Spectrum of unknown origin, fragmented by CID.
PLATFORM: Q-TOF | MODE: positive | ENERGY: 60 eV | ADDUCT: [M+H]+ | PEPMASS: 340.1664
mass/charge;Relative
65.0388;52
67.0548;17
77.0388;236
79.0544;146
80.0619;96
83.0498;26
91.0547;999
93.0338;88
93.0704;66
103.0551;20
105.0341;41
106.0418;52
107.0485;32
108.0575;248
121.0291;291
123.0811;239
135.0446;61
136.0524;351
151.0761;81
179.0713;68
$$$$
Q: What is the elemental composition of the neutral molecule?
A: C19H21N3O3
Q: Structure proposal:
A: COc1cc(C(=O)N(CCC#N)Cc2ccccn2)cc(OC)c1C
